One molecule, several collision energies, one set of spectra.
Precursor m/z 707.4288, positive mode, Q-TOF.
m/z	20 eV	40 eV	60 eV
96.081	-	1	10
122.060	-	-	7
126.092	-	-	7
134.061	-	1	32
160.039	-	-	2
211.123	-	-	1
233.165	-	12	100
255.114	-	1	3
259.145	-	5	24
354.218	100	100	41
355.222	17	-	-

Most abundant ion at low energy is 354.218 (C21H28N3O2+); at high energy it is 233.165 (C14H21N2O+).
What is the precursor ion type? [2M+H]+
Main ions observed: 354.218 C21H28N3O2+; 259.145 C15H19N2O2+; 233.165 C14H21N2O+; 134.061 C8H8NO+; 96.081 C6H10N+
Formula: C21H27N3O2
Please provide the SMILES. Cc1cc(C)c(C(=O)Nc2ccc(C(=O)N3CCCC(C)C3)cc2C)[nH]1
